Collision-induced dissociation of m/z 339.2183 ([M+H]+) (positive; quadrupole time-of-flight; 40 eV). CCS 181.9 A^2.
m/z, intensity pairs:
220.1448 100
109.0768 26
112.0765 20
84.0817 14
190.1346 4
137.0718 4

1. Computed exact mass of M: 338.2107
2. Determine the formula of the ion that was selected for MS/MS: C20H27N4O+
3. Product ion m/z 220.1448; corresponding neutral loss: C8H9N
4. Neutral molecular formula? C20H26N4O
5. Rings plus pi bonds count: 10
6. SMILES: Cc1n[nH]c(C)c1CC(=O)N1CCCC1CN1CCc2ccccc21
7. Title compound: 1-{2-[(2,3-dihydro-1H-indol-1-yl)methyl]pyrrolidin-1-yl}-2-(3,5-dimethyl-1H-pyrazol-4-yl)ethan-1-one
